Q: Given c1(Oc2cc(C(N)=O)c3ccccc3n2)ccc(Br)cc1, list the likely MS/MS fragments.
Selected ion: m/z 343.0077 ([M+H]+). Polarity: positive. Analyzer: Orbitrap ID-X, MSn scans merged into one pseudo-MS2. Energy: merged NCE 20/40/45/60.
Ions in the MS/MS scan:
>30%: m/z 128.0495 [C9H6N+], 189.0659 [C10H9N2O2+], 263.0813 [C16H11N2O2+], 343.0077 [C16H12BrN2O2+]
5-30%: m/z 51.0229, 75.0229 [C6H3+], 77.0385 [C6H5+], 95.0492 [C6H7O+], 101.0386, 119.0492, 129.0448, 146.0601 [C9H8NO+], 165.0700, 191.0730 [C14H9N+], 219.0680 [C15H9NO+], 220.0758 [C15H10NO+]
